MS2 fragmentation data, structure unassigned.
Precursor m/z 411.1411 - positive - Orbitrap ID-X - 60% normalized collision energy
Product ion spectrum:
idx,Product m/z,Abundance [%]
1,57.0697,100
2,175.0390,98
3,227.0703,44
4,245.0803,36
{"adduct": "[M+Na]+", "formula": "C21H24O7", "smiles": "CCC(C)C(=O)OC1C(OC(C)=O)c2c(ccc3ccc(=O)oc23)OC1(C)C", "name": "Visnadine"}
